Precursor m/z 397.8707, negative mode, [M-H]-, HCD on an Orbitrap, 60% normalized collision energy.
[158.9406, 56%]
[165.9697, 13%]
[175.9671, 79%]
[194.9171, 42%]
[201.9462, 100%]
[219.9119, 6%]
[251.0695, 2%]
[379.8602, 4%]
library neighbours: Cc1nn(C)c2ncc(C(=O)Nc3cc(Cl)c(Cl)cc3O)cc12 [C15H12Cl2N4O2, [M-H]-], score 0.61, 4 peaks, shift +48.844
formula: C13H6Cl5NO3
smiles: O=C(Nc1cc(Cl)cc(Cl)c1O)c1c(O)c(Cl)cc(Cl)c1Cl
name: Oxyclozanide
